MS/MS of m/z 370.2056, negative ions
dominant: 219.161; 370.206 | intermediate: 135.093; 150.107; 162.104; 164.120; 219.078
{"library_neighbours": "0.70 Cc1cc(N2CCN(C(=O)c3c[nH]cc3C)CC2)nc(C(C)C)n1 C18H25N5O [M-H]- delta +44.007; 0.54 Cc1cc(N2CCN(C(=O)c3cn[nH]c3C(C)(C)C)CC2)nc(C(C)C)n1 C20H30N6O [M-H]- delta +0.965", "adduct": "[M-H]-", "neutral_mass": "371.2121", "candidate_formulas": "C11H29N7O7 (+0.1 ppm), C20H26FN5O (+2.0 ppm), C19H31ClFN3O (-2.9 ppm), C14H28F3N5O3 (-4.2 ppm); 40 CHNOPSFCl formulas within 10 ppm", "formula": "C20H26FN5O", "fragments": "219.161 C12H19N4-, 164.120 C9H14N3-, 135.093 C8H11N2-", "smiles": "Cc1cc(N2CCN(C(=O)NCc3ccc(F)cc3)CC2)nc(C(C)C)n1", "instrument": "Bruker timsTOF Pro 2", "collision_energy": "20/40/60 eV combined", "ccs": "205.0"}
